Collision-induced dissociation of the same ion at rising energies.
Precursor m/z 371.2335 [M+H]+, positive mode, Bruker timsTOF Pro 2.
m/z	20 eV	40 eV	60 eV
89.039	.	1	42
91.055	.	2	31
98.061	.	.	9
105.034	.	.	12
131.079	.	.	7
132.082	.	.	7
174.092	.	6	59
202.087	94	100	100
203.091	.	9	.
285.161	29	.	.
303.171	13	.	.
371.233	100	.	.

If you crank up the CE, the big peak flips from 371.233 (C22H31N2O3+) to 202.087 (C12H12NO2+).
Identify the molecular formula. C22H30N2O3
Predicted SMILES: O=C1CCCN1Cc1ccc(C(=O)N2CCC(OC3CCCC3)CC2)cc1
